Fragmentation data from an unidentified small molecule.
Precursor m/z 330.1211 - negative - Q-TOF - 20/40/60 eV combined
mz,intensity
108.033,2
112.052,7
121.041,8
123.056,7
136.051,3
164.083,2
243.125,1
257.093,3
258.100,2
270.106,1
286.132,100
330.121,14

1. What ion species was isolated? [M-H]-
2. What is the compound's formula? C15H17N5O4
3. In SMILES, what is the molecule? COCc1nc2n(n1)CCCC2NC(=O)c1ccc(C(=O)O)cn1
4. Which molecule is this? 6-{[2-(methoxymethyl)-5H,6H,7H,8H-[1,2,4]triazolo[1,5-a]pyridin-8-yl]carbamoyl}pyridine-3-carboxylic acid
